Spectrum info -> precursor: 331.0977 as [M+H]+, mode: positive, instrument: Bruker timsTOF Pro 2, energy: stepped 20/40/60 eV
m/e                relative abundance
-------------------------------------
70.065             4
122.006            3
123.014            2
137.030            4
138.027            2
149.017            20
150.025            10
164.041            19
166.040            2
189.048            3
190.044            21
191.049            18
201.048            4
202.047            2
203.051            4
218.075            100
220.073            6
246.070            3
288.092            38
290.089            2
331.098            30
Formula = C14H14N6O2S
Groups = amide; aniline nitrogen; pyrrolidine; thiophene; pyrimidine
Smiles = Cc1cc2c(N3CCCC3c3nc(C(N)=O)no3)ncnc2s1
